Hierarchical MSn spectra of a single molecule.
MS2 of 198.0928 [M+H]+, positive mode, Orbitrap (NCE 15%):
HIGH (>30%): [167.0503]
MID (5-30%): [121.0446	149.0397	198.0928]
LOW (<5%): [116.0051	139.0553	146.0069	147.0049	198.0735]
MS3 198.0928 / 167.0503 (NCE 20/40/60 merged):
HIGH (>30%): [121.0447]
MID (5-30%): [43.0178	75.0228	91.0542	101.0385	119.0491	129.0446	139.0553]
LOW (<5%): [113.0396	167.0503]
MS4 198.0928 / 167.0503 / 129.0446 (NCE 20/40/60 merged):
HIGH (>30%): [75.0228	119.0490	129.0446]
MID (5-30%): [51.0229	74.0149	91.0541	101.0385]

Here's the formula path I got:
C10H13FNO2+, minus CH5N gives C9H8FO2+
Based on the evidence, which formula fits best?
C10H12FNO2
Proposed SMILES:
CNC(C)(C(=O)O)c1ccc(F)cc1
So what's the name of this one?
2-(4-fluorophenyl)-2-(methylamino)propanoic acid
